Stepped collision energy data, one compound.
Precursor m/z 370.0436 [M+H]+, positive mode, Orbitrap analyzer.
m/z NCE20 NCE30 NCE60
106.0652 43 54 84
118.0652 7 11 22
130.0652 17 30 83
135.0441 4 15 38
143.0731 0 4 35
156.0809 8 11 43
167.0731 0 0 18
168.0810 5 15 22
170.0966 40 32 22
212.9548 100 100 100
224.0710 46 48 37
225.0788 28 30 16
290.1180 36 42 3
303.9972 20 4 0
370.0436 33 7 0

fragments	303.9972 C14H11BrNO2+, 290.1180 C19H16NO2+, 225.0788 C14H11NO2+, 224.0710 C14H10NO2+, 212.9548 C8H6BrO2+, 170.0966 C12H12N+, 168.0810 C12H10N+, 167.0731 C12H9N+
formula	C19H16BrNO2
smiles	Brc1cc2c(cc1C1Nc3ccccc3C3C=CCC31)OCO2
